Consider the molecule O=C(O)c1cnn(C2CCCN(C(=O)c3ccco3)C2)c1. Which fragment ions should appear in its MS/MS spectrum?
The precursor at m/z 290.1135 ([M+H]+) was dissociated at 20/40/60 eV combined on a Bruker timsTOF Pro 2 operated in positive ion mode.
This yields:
m/z: 95.013; rel: 100.0; assignment: C5H3O2+,
m/z: 124.039; rel: 3.0; assignment: C6H6NO2+,
m/z: 178.087; rel: 57.8; assignment: C10H12NO2+,
m/z: 222.088; rel: 10.0; assignment: C10H12N3O3+,
m/z: 272.103; rel: 30.9; assignment: C14H14N3O3+,
m/z: 290.114; rel: 15.9; assignment: C14H16N3O4+
CCS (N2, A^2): 163.3
